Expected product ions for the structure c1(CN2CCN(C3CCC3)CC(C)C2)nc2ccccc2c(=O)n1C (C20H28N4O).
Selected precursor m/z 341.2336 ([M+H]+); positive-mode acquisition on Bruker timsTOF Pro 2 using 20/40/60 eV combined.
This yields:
HIGH | 181.170 / 341.234
MID | 72.082 / 84.082 / 96.081 / 98.097 / 112.113 / 124.113 / 138.128 / 139.124
LOW | 82.066 / 83.074 / 110.097
